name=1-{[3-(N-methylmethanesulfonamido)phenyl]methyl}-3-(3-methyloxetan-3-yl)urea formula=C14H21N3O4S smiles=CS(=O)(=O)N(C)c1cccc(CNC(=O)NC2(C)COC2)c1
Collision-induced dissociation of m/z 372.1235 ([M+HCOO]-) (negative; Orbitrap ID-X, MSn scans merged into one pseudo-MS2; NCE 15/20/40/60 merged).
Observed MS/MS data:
mz,intensity,formula
41.9983,293,CNO-
44.9977,999,
47.9674,25,OS-
63.9623,111,O2S-
76.9701,311,CHO2S-
78.9859,56,CH3O2S-
92.9890,23,CH3NO2S-
100.0404,180,C4H6NO2-
160.0880,32,C9H10N3-
248.1400,74,C13H18N3O2-
326.1177,379,C14H20N3O4S-
372.1234,280,
